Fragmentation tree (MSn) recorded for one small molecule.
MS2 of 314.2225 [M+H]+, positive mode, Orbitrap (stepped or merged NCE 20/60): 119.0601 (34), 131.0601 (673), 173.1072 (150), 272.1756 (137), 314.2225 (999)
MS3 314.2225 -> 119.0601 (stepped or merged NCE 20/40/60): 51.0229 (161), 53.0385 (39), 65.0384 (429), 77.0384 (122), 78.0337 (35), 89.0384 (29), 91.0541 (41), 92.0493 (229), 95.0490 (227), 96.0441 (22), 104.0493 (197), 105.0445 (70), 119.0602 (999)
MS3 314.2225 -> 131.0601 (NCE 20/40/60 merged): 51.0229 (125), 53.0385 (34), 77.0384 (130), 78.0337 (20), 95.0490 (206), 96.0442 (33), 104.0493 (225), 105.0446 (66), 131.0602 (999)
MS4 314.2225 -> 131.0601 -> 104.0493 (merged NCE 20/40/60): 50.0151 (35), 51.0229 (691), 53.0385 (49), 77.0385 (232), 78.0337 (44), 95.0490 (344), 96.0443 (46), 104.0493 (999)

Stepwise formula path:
C19H28N3O+ -(C12H21NO)-> C7H7N2+
C19H28N3O+ -(C11H21NO)-> C8H7N2+ -(CHN)-> C7H6N+
Chemical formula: C19H27N3O. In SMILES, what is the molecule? CCCn1cnc2cc(CNC(=O)CCC3CCCC3)ccc21. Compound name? 3-CYCLOPENTYL-N-[(1-PROPYL-1H-1,3-BENZODIAZOL-5-YL)METHYL]PROPANAMIDE.
